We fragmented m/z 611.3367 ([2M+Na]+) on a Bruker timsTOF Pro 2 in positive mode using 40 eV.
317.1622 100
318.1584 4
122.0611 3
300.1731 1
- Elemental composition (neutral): C19H22N2O
- Calculated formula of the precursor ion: C38H44N4NaO2+
- Assign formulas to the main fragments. 317.1622 C19H22N2NaO+
- SMILES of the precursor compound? CCc1ccc(NC(=O)C2CC(C)Nc3ccccc32)cc1
- Proper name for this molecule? N-(4-ethylphenyl)-2-methyl-1,2,3,4-tetrahydroquinoline-4-carboxamide
